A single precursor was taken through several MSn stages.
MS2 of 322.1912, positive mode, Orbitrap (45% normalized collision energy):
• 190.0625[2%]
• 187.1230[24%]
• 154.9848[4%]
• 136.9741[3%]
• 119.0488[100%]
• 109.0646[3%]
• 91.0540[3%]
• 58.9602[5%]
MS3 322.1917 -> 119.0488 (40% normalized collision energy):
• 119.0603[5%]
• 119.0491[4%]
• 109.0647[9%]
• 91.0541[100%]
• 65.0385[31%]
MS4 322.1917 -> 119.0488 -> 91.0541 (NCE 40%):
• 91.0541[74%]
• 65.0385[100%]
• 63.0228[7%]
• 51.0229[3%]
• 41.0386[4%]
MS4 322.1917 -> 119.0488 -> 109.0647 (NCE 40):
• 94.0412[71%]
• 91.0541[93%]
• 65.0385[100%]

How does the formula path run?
C20H24N3O+ -(C12H17N3)-> C8H7O+ -(CO)-> C7H7+
Ion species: [M+H-H2O]+
Top-ranked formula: C20H25N3O2
Chemical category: Benzene and substituted derivatives / Anilides
Annotation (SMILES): Cc1ccc(C(=O)NCCCCCC(=O)Nc2ccccc2N)cc1
